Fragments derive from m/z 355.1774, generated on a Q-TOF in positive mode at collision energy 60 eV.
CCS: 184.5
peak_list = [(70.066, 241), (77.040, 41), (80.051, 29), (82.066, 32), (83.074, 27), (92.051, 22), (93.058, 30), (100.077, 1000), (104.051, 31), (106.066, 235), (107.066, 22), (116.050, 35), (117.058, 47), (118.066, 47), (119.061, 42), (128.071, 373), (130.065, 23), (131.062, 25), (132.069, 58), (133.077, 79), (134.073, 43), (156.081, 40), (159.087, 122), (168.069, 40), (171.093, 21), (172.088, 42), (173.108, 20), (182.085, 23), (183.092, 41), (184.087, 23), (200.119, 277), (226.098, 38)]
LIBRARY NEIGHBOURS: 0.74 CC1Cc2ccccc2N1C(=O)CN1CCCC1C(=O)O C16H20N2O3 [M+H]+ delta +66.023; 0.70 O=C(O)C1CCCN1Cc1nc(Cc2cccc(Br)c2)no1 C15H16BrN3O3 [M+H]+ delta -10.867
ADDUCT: [M+H]+
NEUTRAL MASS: 354.1692
FORMULA: C19H22N4O3
DIAGNOSTIC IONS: 77.040 = phenyl; 70.066 = pyrrolinium (proline/pyrrolidine immonium)
NAME: 1-{[(3-cyclopropyl-1-phenyl-1H-pyrazol-5-yl)carbamoyl]methyl}pyrrolidine-2-carboxylic acid
SMILES: O=C(CN1CCCC1C(=O)O)Nc1cc(C2CC2)nn1-c1ccccc1
